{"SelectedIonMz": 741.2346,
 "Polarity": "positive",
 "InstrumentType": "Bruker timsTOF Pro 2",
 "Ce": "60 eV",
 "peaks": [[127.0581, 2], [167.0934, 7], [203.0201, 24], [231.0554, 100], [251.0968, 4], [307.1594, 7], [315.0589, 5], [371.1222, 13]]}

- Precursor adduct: [2M+H]+
- Deduce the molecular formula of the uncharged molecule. C15H22N4O3S2
- Molecular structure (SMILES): CC(C)(C)c1ccc(S(=O)(=O)N2CCC(c3nc(=O)[nH][nH]3)CC2)s1
